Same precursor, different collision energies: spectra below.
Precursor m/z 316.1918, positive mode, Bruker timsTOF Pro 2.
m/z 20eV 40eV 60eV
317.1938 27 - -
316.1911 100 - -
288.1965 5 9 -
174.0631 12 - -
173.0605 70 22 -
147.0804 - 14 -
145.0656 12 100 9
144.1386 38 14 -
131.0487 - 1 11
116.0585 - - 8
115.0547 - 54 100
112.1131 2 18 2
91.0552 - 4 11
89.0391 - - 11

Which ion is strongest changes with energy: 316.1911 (C19H26NO3+) at the low end, 115.0547 (C9H7+) at the high end.
Which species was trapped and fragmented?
[M+H-NH3]+
Elemental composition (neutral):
C19H28N2O3
Resolved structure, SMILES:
COCCC1CCN(C(=O)C2(N)CCc3c(OC)cccc32)CC1
What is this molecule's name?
4-methoxy-1-[4-(2-methoxyethyl)piperidine-1-carbonyl]-2,3-dihydro-1H-inden-1-amine
